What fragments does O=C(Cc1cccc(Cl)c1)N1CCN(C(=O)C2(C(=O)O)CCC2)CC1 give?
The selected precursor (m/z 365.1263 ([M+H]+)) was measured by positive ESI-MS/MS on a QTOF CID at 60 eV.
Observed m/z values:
125.016 (100), 87.092 (23), 113.072 (7), 89.039 (6), 81.034 (4), 99.000 (4), 99.045 (3)
Ion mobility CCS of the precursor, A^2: 184.5
